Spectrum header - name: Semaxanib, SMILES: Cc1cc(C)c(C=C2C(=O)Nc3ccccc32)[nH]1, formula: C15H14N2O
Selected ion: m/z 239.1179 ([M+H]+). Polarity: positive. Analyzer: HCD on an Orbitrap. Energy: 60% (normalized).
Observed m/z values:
107.073   0.37 [C7H9N+]; 130.065   0.40 [C9H8N+]; 195.092   0.47 [C13H11N2+]; 196.100   0.50 [C13H12N2+]; 206.084   0.26 [C14H10N2+]; 207.091   0.29 [C14H11N2+]; 223.087   1.00 [C14H11N2O+]; 224.095   0.55 [C14H12N2O+]
